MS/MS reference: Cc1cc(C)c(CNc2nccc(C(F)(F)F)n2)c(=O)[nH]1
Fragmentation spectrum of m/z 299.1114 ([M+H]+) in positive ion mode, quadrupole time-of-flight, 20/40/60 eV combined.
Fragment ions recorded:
mz,intensity
93.0583,9
108.0815,14
136.0770,100
